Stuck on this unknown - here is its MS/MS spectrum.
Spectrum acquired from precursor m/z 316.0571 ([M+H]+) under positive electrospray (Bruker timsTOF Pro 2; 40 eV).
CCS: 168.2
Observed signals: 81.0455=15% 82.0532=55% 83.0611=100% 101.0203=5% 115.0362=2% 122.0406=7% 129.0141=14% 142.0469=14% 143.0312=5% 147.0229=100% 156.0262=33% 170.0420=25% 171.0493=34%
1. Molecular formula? C12H11F2N3O3S
2. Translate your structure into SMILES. Cc1[nH]ncc1S(=O)(=O)N1CCOc2cc(F)c(F)cc21
